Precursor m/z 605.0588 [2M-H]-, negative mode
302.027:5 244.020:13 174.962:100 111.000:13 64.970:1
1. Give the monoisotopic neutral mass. 303.0332
2. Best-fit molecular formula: C12H14ClNO4S
3. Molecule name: 2-[N-(cyclopropylmethyl)-3-chlorobenzenesulfonamido]acetic acid
4. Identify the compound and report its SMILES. O=C(O)CN(CC1CC1)S(=O)(=O)c1cccc(Cl)c1
5. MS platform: Bruker timsTOF Pro 2
6. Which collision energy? 60 eV
7. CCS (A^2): 228.4
